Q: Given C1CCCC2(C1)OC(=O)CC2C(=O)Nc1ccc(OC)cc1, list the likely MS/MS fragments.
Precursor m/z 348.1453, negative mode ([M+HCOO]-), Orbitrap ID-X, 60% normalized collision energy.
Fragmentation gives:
161.048 100
204.067 57
189.043 34
176.072 28
107.038 24
134.025 21
44.998 7
188.036 6
160.041 3
122.061 3
